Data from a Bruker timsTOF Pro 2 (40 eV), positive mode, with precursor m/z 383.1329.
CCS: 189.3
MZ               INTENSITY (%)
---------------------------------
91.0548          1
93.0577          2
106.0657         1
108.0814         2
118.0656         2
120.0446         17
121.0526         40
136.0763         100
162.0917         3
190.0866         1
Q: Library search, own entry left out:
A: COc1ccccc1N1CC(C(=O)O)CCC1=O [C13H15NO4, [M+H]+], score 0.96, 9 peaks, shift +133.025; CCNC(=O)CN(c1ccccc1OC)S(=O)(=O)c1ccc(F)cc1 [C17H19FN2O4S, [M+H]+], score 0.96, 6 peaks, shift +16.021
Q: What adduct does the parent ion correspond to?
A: [M+H]+
Q: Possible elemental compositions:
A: C17H17F3N4O3 (+0.9 ppm), C12H20F6N4OS (-1.5 ppm), C10H22F4N6OS2 (+6.2 ppm), C15H16F6N4O (+7.3 ppm), C17H23N2O6P (-9.8 ppm); 135 CHNOPSFCl formulas within 10 ppm
Q: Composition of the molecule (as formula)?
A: C17H17F3N4O3
Q: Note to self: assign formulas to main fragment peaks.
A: 136.0763 C8H10NO+; 120.0446 C7H6NO+
Q: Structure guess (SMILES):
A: COc1ccccc1N1CC(C(=O)Nc2cnn(CC(F)(F)F)c2)CC1=O
